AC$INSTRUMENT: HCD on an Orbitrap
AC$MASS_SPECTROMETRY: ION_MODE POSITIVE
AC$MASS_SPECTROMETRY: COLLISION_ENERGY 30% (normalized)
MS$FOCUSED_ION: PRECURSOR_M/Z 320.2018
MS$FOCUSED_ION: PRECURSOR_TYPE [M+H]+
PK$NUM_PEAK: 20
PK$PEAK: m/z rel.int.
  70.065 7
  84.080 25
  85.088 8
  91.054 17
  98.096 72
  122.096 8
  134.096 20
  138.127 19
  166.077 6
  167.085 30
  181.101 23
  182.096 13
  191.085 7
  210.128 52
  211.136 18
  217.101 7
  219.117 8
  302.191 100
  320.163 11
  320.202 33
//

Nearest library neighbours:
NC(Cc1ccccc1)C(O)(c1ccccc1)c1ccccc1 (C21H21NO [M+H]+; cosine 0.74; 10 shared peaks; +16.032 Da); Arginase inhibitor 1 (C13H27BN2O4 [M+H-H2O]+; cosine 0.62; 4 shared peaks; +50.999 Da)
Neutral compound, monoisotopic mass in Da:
319.1936
Candidate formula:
C22H25NO
Formula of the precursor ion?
C22H26NO+
Which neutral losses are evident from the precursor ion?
H2O (water) to 302.191
Peaks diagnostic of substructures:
84.080 = tetrahydropyridinium (piperidine type)
Key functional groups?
alcohol, tertiary amine, benzene ring, piperidine, alkyne
Output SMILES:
OC(CC#CCN1CCCCC1)(c1ccccc1)c1ccccc1
